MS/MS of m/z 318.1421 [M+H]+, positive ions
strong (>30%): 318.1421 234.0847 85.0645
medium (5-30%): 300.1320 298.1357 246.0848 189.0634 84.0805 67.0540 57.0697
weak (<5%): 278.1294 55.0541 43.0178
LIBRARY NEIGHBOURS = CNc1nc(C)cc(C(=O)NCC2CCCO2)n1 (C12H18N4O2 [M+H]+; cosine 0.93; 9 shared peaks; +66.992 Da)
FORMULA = C14H18F3N3O2
FRAGMENTS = 300.1320 C14H17F3N3O+; 298.1357 C14H18F2N3O2+; 246.0848 C10H11F3N3O+; 234.0847 C9H11F3N3O+; 189.0634 C8H8F3N2+; 85.0645 C5H9O+; 84.0805 C5H10N+; 67.0540 C5H7+
GROUPS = amide, pyrazole, trifluoromethyl
SMILES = n1(CC(=O)NCC2CCCO2)nc(C(F)(F)F)cc1C1CC1
NAME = 2-[5-cyclopropyl-3-(trifluoromethyl)-1H-pyrazol-1-yl]-N-(tetrahydro-2-furanylmethyl)acetamide
INSTRUMENT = Orbitrap ID-X
COLLISION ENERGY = 20% (normalized)
